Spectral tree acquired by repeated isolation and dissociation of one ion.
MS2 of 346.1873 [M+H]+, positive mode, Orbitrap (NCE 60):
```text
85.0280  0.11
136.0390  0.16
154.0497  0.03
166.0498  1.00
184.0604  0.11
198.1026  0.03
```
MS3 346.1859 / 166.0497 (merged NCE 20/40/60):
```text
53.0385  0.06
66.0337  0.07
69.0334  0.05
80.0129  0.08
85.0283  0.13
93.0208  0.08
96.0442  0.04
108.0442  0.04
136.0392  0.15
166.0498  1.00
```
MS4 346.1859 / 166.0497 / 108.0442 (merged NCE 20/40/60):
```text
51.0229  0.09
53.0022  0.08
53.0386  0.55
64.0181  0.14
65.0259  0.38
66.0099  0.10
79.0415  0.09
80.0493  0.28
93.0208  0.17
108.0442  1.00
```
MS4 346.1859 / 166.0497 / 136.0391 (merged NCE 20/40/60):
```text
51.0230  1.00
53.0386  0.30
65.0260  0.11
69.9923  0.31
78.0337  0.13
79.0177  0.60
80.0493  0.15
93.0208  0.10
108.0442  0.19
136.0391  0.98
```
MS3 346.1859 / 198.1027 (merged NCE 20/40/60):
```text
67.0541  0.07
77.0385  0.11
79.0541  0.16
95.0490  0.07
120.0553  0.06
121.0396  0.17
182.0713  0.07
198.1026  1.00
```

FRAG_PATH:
C17H24N5O3+, minus C9H16N4 gives C8H8NO3+, minus C2H2O2 gives C6H6NO+
C17H24N5O3+, minus C9H16N4 gives C8H8NO3+, minus CH2O gives C7H6NO2+
Q: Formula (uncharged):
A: C17H23N5O3
Q: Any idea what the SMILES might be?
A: CCc1nc(C2CCN(C(=O)c3ccc(OC)nc3OC)CC2)n[nH]1
Q: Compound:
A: 3-[4-(5-ETHYL-4H-1,2,4-TRIAZOL-3-YL)PIPERIDINE-1-CARBONYL]-2,6-DIMETHOXYPYRIDINE
